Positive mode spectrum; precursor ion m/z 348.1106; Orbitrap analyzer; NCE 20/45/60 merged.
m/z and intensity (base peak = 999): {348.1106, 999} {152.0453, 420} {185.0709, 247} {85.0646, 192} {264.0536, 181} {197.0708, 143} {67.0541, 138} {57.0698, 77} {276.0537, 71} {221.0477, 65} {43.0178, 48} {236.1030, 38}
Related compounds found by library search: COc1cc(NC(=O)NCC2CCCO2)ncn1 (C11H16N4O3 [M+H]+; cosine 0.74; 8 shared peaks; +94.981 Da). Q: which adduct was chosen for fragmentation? [M+H]+. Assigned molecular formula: C17H18ClN3O3. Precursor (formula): C17H19ClN3O3+. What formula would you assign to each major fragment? 185.0709 C11H9N2O+, 152.0453 C6H6N3O2+, 85.0646 C5H9O+. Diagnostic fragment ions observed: 57.0698 = butyl cation. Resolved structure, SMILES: O=C1NC2=C(C(=O)N(CC3CCCO3)C2)C(c2ccccc2Cl)N1.
